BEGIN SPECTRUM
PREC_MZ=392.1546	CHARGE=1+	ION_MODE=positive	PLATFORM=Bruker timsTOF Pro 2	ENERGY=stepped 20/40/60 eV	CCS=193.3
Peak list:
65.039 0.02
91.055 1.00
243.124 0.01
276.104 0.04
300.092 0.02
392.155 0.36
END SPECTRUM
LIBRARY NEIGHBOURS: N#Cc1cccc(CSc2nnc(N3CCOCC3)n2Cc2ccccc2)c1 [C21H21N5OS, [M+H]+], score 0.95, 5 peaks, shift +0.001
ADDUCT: [M+H]+
NEUTRAL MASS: 391.1467
FORMULA: C21H21N5OS
SMILES: N#Cc1ccc(CSc2nnc(N3CCOCC3)n2Cc2ccccc2)cc1
